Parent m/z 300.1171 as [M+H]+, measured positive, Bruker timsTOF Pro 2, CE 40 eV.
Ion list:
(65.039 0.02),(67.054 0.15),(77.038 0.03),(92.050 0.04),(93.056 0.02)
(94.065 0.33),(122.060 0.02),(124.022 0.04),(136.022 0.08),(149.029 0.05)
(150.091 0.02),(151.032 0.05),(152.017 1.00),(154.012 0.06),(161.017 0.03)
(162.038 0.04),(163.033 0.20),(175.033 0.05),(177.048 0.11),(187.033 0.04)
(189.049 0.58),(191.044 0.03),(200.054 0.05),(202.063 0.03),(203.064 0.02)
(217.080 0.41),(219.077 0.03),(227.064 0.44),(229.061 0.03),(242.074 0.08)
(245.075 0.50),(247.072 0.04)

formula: C16H17N3OS
smiles: C#CCNC(=O)C1CCCN(c2nc3ccccc3s2)C1
name: 1-(1,3-benzothiazol-2-yl)-N-(prop-2-yn-1-yl)piperidine-3-carboxamide
